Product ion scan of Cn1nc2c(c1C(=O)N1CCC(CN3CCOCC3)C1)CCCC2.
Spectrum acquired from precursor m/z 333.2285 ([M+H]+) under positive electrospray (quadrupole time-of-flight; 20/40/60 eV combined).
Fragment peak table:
strong (>30%): 163.0873 [C9H11N2O+] 333.2292 [C18H29N4O2+]
medium (5-30%): 100.0760 [C5H10NO+] 197.1293 [C10H17N2O2+]
